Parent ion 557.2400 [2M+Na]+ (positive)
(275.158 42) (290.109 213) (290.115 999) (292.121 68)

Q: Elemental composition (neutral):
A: C17H17NO2
Q: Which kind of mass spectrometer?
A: Bruker timsTOF Pro 2
Q: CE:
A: 20 eV
Q: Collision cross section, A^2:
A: 235.7
